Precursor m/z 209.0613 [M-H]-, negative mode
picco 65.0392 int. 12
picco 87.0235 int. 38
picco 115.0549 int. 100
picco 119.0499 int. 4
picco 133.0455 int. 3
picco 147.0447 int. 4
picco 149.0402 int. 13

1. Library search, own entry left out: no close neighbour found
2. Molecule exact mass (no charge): 210.0692
3. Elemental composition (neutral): C11H11FO3
4. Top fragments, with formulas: 149.0402 C9H6FO-, 147.0447 C9H7O2-, 119.0499 C8H7O-, 115.0549 C9H7-, 87.0235 C7H3-
5. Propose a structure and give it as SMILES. COc1cc(C2CC2C(=O)O)ccc1F
6. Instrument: Orbitrap ID-X
7. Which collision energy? NCE 60%
